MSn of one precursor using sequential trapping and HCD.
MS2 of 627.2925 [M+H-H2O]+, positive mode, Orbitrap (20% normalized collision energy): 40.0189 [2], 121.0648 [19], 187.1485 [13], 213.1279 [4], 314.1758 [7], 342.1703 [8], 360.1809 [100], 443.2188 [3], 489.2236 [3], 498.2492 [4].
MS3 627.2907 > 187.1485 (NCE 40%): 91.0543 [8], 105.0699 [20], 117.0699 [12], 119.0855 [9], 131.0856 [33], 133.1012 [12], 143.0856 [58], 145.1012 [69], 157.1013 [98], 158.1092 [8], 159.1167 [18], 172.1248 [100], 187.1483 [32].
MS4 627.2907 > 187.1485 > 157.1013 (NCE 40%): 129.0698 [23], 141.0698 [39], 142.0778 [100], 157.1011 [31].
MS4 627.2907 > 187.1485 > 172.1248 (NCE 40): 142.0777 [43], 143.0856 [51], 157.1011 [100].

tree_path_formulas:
C33H43N2O10+ -(C19H24N2O10)-> C14H19+ -(C2H6)-> C12H13+
C33H43N2O10+ -(C19H24N2O10)-> C14H19+ -(CH3)-> C13H16+
- Formula: C33H44N2O11
- What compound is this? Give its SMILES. C1CC(C)(C)C2C(OC(=O)C=CC=CC=CC)C(NC(CCC(=O)O)C(=O)O)C3=C(C(=O)N(C(CCC(=O)O)C(=O)O)C3)C2(C)C1
